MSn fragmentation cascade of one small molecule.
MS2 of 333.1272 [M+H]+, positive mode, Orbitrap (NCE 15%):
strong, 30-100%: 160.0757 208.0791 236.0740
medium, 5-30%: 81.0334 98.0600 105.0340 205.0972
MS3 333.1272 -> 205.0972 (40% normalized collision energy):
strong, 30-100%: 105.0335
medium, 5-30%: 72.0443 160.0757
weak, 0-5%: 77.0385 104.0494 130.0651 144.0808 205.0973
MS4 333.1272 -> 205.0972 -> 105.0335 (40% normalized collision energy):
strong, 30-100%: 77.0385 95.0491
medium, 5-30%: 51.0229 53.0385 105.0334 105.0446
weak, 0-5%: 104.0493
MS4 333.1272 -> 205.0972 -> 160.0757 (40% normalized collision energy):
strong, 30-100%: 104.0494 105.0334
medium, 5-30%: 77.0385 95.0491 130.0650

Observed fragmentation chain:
C17H21N2O3S+ -(C6H8OS)-> C11H13N2O2+ -(C4H8N2O)-> C7H5O+
C17H21N2O3S+ -(C6H8OS)-> C11H13N2O2+ -(CH3NO)-> C10H10NO+
Formula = C17H20N2O3S
Smiles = CSCCC(NC(=O)c1ccccc1)C(=O)NCc1ccco1
